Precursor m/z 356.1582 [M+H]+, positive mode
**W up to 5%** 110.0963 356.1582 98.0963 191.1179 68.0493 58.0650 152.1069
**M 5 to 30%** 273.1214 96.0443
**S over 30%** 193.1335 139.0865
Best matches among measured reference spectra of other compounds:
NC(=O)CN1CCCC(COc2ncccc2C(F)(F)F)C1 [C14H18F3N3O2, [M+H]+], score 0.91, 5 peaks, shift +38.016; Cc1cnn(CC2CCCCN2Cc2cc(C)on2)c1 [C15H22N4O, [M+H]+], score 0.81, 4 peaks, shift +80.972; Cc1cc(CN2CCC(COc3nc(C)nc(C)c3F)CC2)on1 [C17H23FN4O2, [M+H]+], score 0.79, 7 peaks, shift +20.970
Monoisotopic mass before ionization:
355.1508
Proposed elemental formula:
C17H20F3N3O2
Ring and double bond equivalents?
8
Structure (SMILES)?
Cc1cc(CN2CCCC(COc3ncccc3C(F)(F)F)C2)on1
MS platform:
Orbitrap ID-X
CE:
30% (normalized)
